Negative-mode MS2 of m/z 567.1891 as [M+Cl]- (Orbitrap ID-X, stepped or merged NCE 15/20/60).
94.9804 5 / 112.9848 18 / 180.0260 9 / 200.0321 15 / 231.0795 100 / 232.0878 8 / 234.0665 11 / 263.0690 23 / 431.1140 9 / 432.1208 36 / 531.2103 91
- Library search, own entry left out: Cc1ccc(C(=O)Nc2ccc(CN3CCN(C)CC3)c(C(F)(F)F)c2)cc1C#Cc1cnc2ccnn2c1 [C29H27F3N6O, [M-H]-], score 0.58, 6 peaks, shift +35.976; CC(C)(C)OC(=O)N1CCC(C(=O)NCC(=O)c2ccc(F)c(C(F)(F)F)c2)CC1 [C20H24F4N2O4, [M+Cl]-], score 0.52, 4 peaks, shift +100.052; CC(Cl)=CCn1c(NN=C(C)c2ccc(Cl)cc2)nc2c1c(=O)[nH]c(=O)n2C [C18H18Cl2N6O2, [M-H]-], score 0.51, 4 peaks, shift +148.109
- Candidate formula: C29H27F3N6O
- Formula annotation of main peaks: 531.2103 C29H26F3N6O-; 263.0690 C15H10F3O-; 232.0878 C15H10N3-
- Putative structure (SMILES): Cc1ccc(C(=O)Nc2ccc(CN3CCN(C)CC3)c(C(F)(F)F)c2)cc1C#Cc1cnc2[nH]ncc2c1
